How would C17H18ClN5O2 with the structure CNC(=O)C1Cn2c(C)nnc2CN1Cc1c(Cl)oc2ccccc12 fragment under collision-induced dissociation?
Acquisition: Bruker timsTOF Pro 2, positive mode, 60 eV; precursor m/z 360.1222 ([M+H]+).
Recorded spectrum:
INTENSE, above 30% of base peak at m/z 165.011 / 137.083 / 137.016 / 102.047 / 101.039.
MODERATE, 5-30% at m/z 170.061 / 135.067 / 110.072 / 96.056 / 84.057 / 75.024.
FAINT, below 5% at m/z 144.058 / 129.045 / 115.055.
Collision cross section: 180.0
